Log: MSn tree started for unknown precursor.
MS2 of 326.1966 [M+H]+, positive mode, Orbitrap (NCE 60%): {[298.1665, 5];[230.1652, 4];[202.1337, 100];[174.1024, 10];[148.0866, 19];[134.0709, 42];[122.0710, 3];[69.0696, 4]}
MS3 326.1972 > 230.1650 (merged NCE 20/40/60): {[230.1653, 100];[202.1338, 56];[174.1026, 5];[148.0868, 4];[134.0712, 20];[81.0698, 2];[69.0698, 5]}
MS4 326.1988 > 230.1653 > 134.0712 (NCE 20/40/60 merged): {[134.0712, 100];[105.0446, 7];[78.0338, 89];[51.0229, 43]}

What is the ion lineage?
C18H24N5O+ -(C4H4N2O)-> C14H20N3+ -(C7H12)-> C7H8N3+
{"formula": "C18H23N5O", "smiles": "c1cnc(OCC2CCN(c3cc(C4CCC4)ncn3)CC2)cn1"}
